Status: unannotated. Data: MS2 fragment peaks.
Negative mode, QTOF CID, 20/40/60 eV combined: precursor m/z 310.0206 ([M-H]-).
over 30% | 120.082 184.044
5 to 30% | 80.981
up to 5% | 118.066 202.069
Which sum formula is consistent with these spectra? C13H13NO4S2
Resolved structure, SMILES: c1(C(=O)O)csc(S(=O)(=O)N(C)c2cccc(C)c2)c1
